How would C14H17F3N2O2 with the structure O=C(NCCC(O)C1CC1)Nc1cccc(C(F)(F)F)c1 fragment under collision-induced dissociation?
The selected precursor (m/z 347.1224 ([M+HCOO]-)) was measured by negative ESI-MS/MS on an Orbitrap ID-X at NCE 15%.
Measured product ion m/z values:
160.038 (100)  301.117 (92)  140.072 (13)  44.998 (4)  44.014 (4)
